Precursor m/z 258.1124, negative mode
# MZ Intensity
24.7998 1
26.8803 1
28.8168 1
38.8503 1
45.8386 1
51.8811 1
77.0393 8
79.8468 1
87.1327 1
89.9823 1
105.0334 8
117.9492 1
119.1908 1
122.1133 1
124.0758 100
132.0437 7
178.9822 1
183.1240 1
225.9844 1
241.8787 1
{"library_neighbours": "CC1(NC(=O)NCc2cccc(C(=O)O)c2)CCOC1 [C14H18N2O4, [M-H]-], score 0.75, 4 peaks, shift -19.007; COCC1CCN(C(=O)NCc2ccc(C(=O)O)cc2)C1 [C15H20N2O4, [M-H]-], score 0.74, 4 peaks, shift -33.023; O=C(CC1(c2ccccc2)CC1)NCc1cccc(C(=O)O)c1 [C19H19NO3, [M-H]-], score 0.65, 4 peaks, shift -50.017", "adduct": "[M-H]-", "formula": "C15H17NO3", "precursor_ion": "C15H16NO3-", "fragments": "132.0437 C8H6NO-; 124.0758 C7H10NO-; 105.0334 C7H5O-; 77.0393 C6H5-", "smiles": "O=C(CC1C=CCC1)NCc1cccc(C(=O)O)c1", "instrument": "Bruker timsTOF Pro 2", "collision_energy": "60 eV", "ccs": "169.7"}
